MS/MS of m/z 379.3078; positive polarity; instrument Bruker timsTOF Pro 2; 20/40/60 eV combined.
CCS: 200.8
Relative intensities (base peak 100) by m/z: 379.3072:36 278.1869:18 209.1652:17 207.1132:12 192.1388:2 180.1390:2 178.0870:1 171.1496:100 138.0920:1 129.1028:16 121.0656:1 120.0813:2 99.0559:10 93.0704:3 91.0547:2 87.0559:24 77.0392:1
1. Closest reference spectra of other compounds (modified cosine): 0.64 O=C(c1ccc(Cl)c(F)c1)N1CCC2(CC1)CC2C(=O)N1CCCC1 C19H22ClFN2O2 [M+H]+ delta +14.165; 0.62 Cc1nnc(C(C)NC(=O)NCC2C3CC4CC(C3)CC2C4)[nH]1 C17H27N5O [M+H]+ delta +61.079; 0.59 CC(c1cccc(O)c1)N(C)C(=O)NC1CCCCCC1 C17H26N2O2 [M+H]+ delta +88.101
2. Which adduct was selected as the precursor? [M+H]+
3. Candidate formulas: C19H43N2O3P (-1.6 ppm), C21H38N4O2 (+2.8 ppm), C18H42N4O2S (-6.1 ppm), C26H38N2 (-7.9 ppm), C21H43FO2S (+9.9 ppm); 14 CHNOPSFCl formulas within 10 ppm
4. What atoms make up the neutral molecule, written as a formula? C21H38N4O2
5. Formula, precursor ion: C21H39N4O2+
6. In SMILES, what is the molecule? CC(C)N(CCNC(=O)N1CCC2(CC1)CC2C(=O)N(C)C1CC1)C(C)C
7. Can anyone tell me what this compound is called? N6-{2-[bis(propan-2-yl)amino]ethyl}-N1-cyclopropyl-N1-methyl-6-azaspiro[2.5]octane-1,6-dicarboxamide
